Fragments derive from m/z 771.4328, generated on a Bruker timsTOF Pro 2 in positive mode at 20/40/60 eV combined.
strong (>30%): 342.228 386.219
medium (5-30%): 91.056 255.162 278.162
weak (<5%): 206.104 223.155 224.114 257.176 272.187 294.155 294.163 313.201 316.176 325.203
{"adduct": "[2M+H]+", "formula": "C20H27N5O3", "diagnostic_ions": "91.056 = benzyl/tropylium", "smiles": "CCCC(=O)N1CCC(c2n[nH]c(CNC(=O)OCc3ccccc3)n2)CC1", "name": "benzyl N-{[3-(1-butanoylpiperidin-4-yl)-1H-1,2,4-triazol-5-yl]methyl}carbamate"}
